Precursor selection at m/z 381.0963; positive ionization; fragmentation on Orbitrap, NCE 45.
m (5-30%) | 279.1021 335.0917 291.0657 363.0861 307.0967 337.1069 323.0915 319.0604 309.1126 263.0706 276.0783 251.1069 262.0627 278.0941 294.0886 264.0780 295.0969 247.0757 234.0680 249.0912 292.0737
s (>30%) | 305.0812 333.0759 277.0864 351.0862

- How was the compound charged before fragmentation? [M+H]+
- neutral_monoisotopic_mass: 380.0896
- Ion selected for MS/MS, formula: C21H17O7+
- Annotate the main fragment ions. 363.0861 C21H15O6+; 351.0862 C20H15O6+; 335.0917 C20H15O5+; 333.0759 C20H13O5+; 305.0812 C19H13O4+; 291.0657 C18H11O4+; 279.1021 C18H15O3+; 277.0864 C18H13O3+
- Interpret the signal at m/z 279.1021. C18H15O3+
- Which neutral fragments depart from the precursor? H2O (water) to 363.0861, CH2O (formaldehyde) to 351.0862, CH2O2 (formic acid (or H2O + CO)) to 335.0917
- What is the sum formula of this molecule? C21H16O7
- IHD? 14
- Likely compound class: Lignans, neolignans and related compounds / Arylnaphthalene lignans
- Natural-product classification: Shikimates and Phenylpropanoids; Lignans
- Functional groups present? lactone, phenol, methoxy, benzene ring
- Molecule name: Diphyllin
- Suggested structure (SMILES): COc1cc2c(O)c3c(c(-c4ccc5c(c4)OCO5)c2cc1OC)C(=O)OC3
- Source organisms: Cleistanthus collinus, Justicia procumbens, Taiwania cryptomerioides and others
